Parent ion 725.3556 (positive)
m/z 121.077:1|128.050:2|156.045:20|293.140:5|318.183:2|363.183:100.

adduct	[2M+H]+
formula	C21H22N4O2
fragments	363.183 C21H23N4O2+; 293.140 C17H17N4O+; 156.045 C10H6NO+
smiles	N1(C(=O)c2cnc3ccccc3c2)CCC2CCC21c1nnc(C(C)C)o1
instrument	Bruker timsTOF Pro 2
collision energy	20/40/60 eV combined
ccs	264.9
